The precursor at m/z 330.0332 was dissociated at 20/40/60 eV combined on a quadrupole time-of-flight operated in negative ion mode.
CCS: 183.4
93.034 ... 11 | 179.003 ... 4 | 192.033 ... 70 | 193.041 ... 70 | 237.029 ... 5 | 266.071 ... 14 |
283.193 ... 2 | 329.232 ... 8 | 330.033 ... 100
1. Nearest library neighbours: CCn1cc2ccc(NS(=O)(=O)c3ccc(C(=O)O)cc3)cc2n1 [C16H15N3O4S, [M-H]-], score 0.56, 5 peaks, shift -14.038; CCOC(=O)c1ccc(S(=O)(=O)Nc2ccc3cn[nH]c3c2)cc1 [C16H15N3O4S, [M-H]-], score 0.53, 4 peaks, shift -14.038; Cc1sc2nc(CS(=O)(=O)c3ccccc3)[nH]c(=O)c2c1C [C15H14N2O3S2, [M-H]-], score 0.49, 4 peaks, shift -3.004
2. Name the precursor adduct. [M-H]-
3. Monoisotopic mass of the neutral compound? 331.0394
4. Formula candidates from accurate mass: C15H7F2N3O4 (0.0 ppm), C12H14ClN3O4S (+3.4 ppm), C11H14N3O5PS (+3.9 ppm), C15H7F6NO (-8.2 ppm), C9H16Cl2FN5OS (-9.6 ppm); 94 CHNOPSFCl formulas within 10 ppm
5. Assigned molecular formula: C12H14ClN3O4S
6. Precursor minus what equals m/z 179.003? C4H9NO3S
7. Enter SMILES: O=S(=O)(NC)c1cnc2c(Cl)c(C(=O)OCC)n(C)c2c1
8. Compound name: ethyl 3-chloro-1-methyl-6-(methylsulfamoyl)-1H-pyrrolo[3,2-b]pyridine-2-carboxylate
